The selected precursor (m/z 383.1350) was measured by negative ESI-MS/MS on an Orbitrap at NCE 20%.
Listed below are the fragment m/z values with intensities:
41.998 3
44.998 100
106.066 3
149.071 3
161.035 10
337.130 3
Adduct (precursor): [M+HCOO]-. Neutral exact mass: 338.1379. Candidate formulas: C18H26O2S2 (-1.8 ppm), C11H23FN6OS2 (+2.7 ppm), C8H19ClF4N8 (+3.1 ppm), C18H18N4O3 (-3.2 ppm), C12H23ClN4O5 (+3.3 ppm); 29 CHNOPSFCl formulas within 5 ppm. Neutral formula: C18H18N4O3. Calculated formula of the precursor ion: C19H19N4O5-. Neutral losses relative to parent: CH2O2 (formic acid from the adduct) to 337.130. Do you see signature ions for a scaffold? 41.998 = cyanate. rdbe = 12. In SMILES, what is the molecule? Cc1cccc(NC(=O)NCCn2nc(-c3ccco3)ccc2=O)c1.
